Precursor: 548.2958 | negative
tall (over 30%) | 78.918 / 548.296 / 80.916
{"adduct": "[M+Cl]-", "formula": "C29H41F2N5O", "instrument": "Orbitrap ID-X", "collision_energy": "20% (normalized)"}
